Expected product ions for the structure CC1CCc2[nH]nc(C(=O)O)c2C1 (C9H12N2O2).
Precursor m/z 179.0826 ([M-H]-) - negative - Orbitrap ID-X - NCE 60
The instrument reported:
40.0189 37
52.0188 100
65.0141 8
79.0297 17
80.0501 11
93.0454 16
131.0609 19
133.0766 31
135.0922 23
